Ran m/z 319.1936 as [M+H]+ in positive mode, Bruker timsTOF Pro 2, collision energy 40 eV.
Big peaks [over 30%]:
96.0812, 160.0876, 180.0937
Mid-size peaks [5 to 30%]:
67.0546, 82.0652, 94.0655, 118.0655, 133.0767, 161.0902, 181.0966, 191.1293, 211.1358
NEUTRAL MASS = 318.1856
PRECURSOR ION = C17H24FN4O+
FRAGMENTS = 211.1358 C10H16FN4+, 191.1293 C10H15N4+, 180.0937 C9H11FN3+, 96.0812 C6H10N+, 67.0546 C5H7+
FORMULA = C17H23FN4O
RDBE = 8
GROUPS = amide; aniline nitrogen; pyrrolidine; pyrimidine
SMILES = CN(CC1CC(F)CN1c1ccncn1)C(=O)CC1C=CCC1
NAME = 2-(cyclopent-2-en-1-yl)-N-{[(2S,4S)-4-fluoro-1-(pyrimidin-4-yl)pyrrolidin-2-yl]methyl}-N-methylacetamide
